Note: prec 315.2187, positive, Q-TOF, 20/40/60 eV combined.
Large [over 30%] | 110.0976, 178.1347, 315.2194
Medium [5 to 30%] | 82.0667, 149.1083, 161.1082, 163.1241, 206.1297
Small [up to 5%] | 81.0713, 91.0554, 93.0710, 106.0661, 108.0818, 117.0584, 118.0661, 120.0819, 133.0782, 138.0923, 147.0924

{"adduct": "[M+H]+", "formula": "C18H26N4O", "smiles": "CN(C)c1nccc2c1CN(C(=O)C13CCCC1NCC3)CC2"}
